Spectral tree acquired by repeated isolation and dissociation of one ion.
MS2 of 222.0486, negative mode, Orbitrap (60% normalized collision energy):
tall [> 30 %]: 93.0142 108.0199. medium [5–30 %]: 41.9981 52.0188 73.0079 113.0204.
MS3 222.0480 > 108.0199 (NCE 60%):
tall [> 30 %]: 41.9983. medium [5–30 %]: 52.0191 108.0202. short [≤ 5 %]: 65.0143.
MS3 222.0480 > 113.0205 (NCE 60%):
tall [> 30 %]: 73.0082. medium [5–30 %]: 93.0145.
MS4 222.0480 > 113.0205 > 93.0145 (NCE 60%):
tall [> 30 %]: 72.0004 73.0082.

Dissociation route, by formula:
C10H6F2N3O- -(C6H4F2)-> C4H2N3O-
C10H6F2N3O- -(C4H3N3O)-> C6H3F2- -(FH)-> C6H2F-
1. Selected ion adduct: [M-H]-
2. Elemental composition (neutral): C10H7F2N3O
3. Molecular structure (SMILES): O=C(Nc1ccn[nH]1)c1c(F)cccc1F
4. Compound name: CRAC intermediate 1
